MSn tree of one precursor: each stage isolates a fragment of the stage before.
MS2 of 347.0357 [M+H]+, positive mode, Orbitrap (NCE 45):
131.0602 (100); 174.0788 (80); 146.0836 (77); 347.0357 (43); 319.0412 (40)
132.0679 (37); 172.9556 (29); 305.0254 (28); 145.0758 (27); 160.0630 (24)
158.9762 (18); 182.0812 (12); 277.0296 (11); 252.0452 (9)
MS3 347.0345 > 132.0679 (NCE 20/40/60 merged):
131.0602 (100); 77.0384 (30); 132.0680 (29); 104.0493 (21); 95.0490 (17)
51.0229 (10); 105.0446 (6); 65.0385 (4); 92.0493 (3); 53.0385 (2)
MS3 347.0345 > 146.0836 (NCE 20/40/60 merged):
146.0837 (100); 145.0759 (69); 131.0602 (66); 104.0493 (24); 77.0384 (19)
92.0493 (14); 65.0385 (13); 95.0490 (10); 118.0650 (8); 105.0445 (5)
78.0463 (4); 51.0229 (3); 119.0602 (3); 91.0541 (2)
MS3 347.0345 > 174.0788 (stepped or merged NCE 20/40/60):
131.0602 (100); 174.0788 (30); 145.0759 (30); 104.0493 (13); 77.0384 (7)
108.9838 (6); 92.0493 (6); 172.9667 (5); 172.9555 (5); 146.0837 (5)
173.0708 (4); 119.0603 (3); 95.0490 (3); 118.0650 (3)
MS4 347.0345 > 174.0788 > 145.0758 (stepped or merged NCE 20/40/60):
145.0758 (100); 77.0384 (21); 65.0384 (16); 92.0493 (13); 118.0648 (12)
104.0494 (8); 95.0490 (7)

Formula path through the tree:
C17H13Cl2N2O2+ -(C9H5Cl2O2)-> C8H8N2+
C17H13Cl2N2O2+ -(C8H3Cl2O2)-> C9H10N2+
C17H13Cl2N2O2+ -(C7H3Cl2O)-> C10H10N2O+ -(CHO)-> C9H9N2+
FORMULA: C17H12Cl2N2O2
SMILES: Cc1nc2ccccc2nc1OCC(=O)c1ccc(Cl)c(Cl)c1
